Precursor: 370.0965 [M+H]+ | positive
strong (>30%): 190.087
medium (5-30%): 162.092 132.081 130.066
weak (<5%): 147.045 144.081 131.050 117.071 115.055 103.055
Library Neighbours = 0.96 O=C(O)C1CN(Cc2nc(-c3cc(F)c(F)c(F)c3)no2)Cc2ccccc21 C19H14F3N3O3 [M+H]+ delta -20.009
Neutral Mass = 369.0880
Formula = C19H16ClN3O3
Smiles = O=C(O)C1CN(Cc2nc(-c3cccc(Cl)c3)no2)Cc2ccccc21
Instrument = Bruker timsTOF Pro 2
Collision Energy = 40 eV
Ccs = 189.2
